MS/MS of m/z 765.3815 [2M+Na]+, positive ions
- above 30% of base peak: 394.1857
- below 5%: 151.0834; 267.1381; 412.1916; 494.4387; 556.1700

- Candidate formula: C19H25N5O3
- Can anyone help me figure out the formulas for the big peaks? 394.1857 C19H25N5NaO3+
- Give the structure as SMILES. COc1cc2c(cc1OC)CN(C(=O)c1cn(C3CCNCC3)nn1)CC2
- Which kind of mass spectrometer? Bruker timsTOF Pro 2
- Collision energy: 40 eV
- Collision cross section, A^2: 284.9
